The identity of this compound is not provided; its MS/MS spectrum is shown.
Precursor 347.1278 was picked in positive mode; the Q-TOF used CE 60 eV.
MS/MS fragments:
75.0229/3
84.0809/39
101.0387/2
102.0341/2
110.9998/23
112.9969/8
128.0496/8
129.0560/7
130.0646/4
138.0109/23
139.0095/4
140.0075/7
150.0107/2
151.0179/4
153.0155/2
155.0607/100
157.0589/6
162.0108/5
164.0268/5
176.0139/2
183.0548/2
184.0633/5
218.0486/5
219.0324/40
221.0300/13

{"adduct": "[M+H]+", "formula": "C17H19ClN4O2", "smiles": "Cc1cn(-c2ccccc2Cl)nc1C(=O)NC1CCCCNC1=O"}
